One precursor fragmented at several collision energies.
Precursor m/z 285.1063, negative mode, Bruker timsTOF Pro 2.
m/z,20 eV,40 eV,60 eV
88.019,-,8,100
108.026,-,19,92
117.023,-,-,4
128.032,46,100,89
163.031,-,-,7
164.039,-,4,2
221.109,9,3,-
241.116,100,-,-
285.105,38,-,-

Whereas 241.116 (C12H15F2N2O-) is the most intense fragment under gentle conditions, 88.019 (C6H2N-) prevails under harsh ones.
adduct: [M-H]-
fragments: 241.116 C12H15F2N2O-, 128.032 C6H4F2N-, 108.026 C6H3FN-, 88.019 C6H2N-
formula: C13H16F2N2O3
smiles: CC(C)(C)C(NC(=O)c1ccc(C(F)F)nc1)C(=O)O
